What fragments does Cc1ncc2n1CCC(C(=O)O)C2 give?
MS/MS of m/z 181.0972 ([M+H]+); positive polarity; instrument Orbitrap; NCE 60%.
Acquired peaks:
strong (>30%): 67.054 94.065 95.060 135.091
medium (5-30%): 68.049 95.049 96.068 181.097
